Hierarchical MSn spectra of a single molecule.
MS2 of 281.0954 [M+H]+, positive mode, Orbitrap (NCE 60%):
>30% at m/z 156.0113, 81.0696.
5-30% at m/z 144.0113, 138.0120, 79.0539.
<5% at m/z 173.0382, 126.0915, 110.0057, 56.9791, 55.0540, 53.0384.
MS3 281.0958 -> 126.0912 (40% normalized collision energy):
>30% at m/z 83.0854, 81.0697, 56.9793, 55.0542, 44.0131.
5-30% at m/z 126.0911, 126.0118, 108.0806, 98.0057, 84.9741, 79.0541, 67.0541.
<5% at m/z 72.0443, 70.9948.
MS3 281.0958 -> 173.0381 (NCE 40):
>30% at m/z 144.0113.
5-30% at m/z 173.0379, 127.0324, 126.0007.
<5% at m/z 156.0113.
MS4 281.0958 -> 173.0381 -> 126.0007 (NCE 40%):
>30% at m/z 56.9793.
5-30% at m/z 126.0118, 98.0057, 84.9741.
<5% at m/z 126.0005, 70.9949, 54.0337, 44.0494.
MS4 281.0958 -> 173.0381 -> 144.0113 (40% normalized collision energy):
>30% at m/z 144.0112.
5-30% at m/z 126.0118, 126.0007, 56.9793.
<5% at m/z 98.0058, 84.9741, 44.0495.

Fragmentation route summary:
C13H17N2O3S+ -(C6H5NO2S)-> C7H12NO+
C13H17N2O3S+ -(C7H8O)-> C6H9N2O2S+ -(CH5NO)-> C5H4NOS+
C13H17N2O3S+ -(C7H8O)-> C6H9N2O2S+ -(CH3N)-> C5H6NO2S+
Formula: C13H16N2O3S
Smiles: O=C(O)c1csc(CCNC(=O)C2CC=CCC2)n1
